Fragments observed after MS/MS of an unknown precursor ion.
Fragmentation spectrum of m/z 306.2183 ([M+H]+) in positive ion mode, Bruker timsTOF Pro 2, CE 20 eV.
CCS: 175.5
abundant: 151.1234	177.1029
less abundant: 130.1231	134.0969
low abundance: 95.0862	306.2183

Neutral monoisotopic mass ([M+H]+): 306.2183 - 1.0073 = 305.2110 Da
At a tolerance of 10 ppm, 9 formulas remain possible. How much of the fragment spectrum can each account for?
C10H27N9S 0.0 ppm, 25%
C17H27N3O2 +2.3 ppm, 100%
C10H24FN9O +7.3 ppm, 37%
The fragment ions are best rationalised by C17H27N3O2 (delta +2.3 ppm, RDBE 6).
Consistent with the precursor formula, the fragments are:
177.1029 C10H13N2O+, loss of C7H15NO
151.1234 C9H15N2+, loss of C8H13NO2
134.0969 C9H12N+, loss of C8H16N2O2
130.1231 C7H16NO+, loss of C10H12N2O
Give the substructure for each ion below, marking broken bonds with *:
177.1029 *C(=O)NC(c1ccccn1)C(C)C
151.1234 *NC(c1ccccn1)C(C)C
134.0969 *C(c1ccccn1)C(C)C
130.1231 *NC1CCCCC1CO
ID: CC(C)C(NC(=O)NC1CCCCC1CO)c1ccccn1  FORMULA: C17H27N3O2
